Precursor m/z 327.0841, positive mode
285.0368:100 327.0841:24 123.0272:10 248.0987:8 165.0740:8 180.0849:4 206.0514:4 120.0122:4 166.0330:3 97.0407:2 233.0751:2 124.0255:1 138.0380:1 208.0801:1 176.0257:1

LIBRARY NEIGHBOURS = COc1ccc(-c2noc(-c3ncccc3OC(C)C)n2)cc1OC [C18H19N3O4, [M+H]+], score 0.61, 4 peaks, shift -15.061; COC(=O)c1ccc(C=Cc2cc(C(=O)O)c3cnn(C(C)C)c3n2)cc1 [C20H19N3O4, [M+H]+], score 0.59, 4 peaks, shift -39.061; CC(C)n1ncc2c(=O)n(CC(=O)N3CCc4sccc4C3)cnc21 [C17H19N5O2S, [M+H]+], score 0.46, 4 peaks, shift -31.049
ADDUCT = [M+H]+
FORMULA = C14H18N2O3S2
FRAGMENTS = 285.0368 C11H13N2O3S2+, 248.0987 C13H16N2OS+, 123.0272 C7H7S+
SMILES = CC(C)c1ccc(SCc2nc(CS(C)(=O)=O)no2)cc1
NAME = 3-(methanesulfonylmethyl)-5-({[4-(propan-2-yl)phenyl]sulfanyl}methyl)-1,2,4-oxadiazole
INSTRUMENT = Bruker timsTOF Pro 2
COLLISION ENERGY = 20 eV
